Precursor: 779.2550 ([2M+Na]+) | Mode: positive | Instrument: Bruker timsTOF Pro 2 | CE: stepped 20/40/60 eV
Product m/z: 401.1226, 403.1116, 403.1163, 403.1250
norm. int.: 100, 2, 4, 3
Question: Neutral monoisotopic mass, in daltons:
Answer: 378.1326
Question: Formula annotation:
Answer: C18H20F2N4OS
